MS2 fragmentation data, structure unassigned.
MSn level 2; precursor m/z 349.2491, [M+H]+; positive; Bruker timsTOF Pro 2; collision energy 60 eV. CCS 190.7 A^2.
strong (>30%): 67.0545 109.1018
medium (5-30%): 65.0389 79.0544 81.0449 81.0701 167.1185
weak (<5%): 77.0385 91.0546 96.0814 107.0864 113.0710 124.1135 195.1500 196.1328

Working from [M+H]+: M = 349.2491 - 1.0073 = 348.2418 Da.
Elemental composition C20H32N2O3 (+1.5 ppm, RDBE 6), picked from 16 formulas within 10 ppm.
Sub-formulas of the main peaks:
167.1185 C9H15N2O+, loss of C11H18O2
109.1018 C8H13+, loss of C12H20N2O3
81.0701 C6H9+, loss of C14H24N2O3
81.0449 C4H5N2+, loss of C16H28O3
79.0544 C6H7+, loss of C14H26N2O3
67.0545 C5H7+, loss of C15H26N2O3
65.0389 C5H5+, loss of C15H28N2O3
Here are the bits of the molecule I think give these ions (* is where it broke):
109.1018 *C12CCCC1CCC2
81.0701 *CC1(C*)CCC1
79.0544 *CC1(C*)CCC1
We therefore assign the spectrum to COCC(=O)N1CC2(CCC2)CC1CNC(=O)C12CCCC1CCC2, a compound of formula C20H32N2O3.
